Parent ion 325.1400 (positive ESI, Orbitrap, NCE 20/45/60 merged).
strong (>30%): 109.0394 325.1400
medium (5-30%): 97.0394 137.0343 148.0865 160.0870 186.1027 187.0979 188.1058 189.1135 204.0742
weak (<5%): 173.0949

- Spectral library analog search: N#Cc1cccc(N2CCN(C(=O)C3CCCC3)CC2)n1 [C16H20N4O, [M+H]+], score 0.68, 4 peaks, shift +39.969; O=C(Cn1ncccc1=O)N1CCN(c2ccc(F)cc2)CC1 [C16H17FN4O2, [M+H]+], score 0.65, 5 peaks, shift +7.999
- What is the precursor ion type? [M+H]+
- What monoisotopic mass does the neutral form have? 324.1335
- Formulas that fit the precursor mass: C14H26FO3PS (+0.9 ppm), C11H16F4N6O (+1.7 ppm), C15H20N2O6 (+1.8 ppm), C16H16N6O2 (-2.3 ppm), C9H21FN8S2 (+3.9 ppm); 26 CHNOPSFCl formulas within 5 ppm
- Formula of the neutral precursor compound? C16H16N6O2
- Elemental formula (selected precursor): C16H17N6O2+
- Output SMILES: Cn1cc(-c2cc(CNC(=O)Cn3ncccc3=O)ccn2)cn1
